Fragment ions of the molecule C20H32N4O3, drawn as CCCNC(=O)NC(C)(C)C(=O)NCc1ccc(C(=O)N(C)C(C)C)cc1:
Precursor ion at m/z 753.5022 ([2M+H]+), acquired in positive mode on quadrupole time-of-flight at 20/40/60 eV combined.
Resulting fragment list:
Dominant, above 30% of base peak	377.2563 [C20H33N4O3+]; 292.2026 [C16H26N3O2+]
Intermediate, 5-30%	207.1500 [C12H19N2O+]; 190.1225 [C12H16NO+]; 171.1131 [C8H15N2O2+]; 143.1180 [C7H15N2O+]
Minor, below 5%	318.1812 [C17H24N3O3+]; 247.1808 [C15H23N2O+]
CCS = 286.9
